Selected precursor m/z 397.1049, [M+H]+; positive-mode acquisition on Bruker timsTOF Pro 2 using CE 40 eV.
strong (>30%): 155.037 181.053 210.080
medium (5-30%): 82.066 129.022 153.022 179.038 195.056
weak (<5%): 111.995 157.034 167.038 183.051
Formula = C18H16ClF3N4O
Smiles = FC(F)(F)c1ccc2oc(CN3CCN(c4ccc(Cl)cn4)CC3)nc2c1
